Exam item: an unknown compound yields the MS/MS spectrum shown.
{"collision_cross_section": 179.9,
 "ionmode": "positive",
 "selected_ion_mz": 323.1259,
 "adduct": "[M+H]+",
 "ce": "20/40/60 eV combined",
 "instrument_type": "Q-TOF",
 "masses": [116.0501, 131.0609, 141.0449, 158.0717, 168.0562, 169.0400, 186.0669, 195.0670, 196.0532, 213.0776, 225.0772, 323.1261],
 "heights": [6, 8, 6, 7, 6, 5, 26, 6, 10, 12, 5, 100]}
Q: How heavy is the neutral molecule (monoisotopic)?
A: 322.1178
Q: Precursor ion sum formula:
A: C16H15N6O2+
Q: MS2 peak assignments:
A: 225.0772 C12H9N4O+; 213.0776 C11H9N4O+; 196.0532 C11H6N3O+; 195.0670 C11H7N4+
Q: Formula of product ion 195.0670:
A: C11H7N4+
Q: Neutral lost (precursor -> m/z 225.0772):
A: C4H6N2O
Q: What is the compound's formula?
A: C16H14N6O2
Q: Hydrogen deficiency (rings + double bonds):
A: 13
Q: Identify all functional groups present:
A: benzene ring; pyrazole; pyrimidine
Q: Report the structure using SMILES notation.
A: CCc1nc(Cn2cnc3c(cnn3-c3ccccc3)c2=O)no1
